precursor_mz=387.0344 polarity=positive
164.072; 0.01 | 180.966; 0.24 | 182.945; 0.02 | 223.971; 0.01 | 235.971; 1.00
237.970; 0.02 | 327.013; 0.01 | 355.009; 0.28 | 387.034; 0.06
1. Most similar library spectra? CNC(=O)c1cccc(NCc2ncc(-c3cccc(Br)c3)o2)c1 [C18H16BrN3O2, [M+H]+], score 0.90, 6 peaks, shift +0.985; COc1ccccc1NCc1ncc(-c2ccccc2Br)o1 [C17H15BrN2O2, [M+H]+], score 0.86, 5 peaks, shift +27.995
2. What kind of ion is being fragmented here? [M+H]+
3. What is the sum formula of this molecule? C18H15BrN2O3
4. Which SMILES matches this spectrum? c1(C(=O)OC)cccc(NCc2ncc(-c3ccccc3Br)o2)c1
5. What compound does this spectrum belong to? methyl 3-({[5-(2-bromophenyl)-1,3-oxazol-2-yl]methyl}amino)benzoate
6. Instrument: Bruker timsTOF Pro 2
7. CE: 20 eV
8. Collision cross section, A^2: 183.1
